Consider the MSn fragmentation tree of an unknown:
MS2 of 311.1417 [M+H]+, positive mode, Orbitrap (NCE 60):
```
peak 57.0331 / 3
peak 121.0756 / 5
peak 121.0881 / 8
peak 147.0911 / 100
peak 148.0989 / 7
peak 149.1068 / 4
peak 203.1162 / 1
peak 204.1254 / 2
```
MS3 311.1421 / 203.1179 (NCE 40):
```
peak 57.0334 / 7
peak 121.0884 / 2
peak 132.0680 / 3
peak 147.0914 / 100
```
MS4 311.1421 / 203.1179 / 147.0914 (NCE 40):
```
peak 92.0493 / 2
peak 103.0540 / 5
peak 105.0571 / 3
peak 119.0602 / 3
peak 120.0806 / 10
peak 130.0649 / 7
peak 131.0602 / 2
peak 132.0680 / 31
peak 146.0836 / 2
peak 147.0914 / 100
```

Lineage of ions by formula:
C15H23N2O3S+, minus C3H8O2S gives C12H15N2O+, minus C3H4O gives C9H11N2+
FORMULA: C15H22N2O3S
SMILES: CCC(=O)N1CCCc2cc(NS(=O)(=O)C(C)C)ccc21
